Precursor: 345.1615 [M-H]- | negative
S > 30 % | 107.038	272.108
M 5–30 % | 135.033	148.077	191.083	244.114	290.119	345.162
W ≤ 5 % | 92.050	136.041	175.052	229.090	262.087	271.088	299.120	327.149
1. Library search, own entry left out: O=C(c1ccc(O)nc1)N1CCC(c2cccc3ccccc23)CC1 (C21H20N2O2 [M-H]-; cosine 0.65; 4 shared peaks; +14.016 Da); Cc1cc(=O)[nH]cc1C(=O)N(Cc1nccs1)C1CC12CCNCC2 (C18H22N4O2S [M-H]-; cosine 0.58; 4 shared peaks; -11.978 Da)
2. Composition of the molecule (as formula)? C22H22N2O2
3. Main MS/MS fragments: 327.149 C22H19N2O-, 290.119 C19H16NO2-, 191.083 C10H11N2O2-, 135.033 C7H5NO2-, 107.038 C6H5NO-
4. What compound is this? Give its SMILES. Cc1cc(=O)c(C(=O)N(C2CC2)C(C)c2ccc3ccccc3c2)c[nH]1
5. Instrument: Bruker timsTOF Pro 2
6. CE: 40 eV
7. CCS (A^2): 188.0
